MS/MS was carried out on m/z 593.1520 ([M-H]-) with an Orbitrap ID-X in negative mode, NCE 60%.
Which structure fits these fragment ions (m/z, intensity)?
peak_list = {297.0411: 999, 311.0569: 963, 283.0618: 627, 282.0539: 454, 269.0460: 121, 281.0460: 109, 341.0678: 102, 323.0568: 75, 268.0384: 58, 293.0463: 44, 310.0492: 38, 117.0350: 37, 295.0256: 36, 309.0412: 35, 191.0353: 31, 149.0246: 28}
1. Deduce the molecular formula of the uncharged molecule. C27H30O15
2. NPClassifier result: Shikimates and Phenylpropanoids; Flavonoids; Flavones
3. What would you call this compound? Saponarin
4. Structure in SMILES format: O=c1cc(-c2ccc(O)cc2)oc2cc(OC3OC(CO)C(O)C(O)C3O)c(C3OC(CO)C(O)C(O)C3O)c(O)c12
